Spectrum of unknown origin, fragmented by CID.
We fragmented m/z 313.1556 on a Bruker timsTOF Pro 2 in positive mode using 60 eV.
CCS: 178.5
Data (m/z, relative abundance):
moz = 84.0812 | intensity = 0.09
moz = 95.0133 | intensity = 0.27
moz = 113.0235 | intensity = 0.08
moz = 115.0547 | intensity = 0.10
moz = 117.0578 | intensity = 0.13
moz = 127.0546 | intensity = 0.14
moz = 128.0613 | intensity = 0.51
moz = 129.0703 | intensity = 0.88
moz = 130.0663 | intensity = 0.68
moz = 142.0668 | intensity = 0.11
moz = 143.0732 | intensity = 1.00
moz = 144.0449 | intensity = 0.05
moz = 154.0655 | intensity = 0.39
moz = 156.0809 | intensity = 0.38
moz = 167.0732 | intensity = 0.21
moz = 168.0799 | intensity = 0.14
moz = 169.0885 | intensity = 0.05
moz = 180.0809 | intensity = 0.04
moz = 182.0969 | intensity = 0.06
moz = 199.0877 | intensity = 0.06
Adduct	[M+H]+
Formula	C18H20N2O3
Smiles	O=C(O)C1(C(=O)N2CCC(c3c[nH]c4ccccc34)CC2)CC1
